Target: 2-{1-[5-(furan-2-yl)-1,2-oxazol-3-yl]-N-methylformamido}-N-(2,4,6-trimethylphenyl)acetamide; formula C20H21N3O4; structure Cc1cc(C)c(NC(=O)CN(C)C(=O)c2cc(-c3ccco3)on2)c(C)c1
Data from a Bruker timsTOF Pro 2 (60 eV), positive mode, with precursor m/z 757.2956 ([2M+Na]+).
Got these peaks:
199.097 | 26;
229.131 | 41 [C12H18N2NaO+];
233.129 | 132 [C13H17N2O2+];
390.143 | 1000 [C20H21N3NaO4+]
CCS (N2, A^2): 268.1
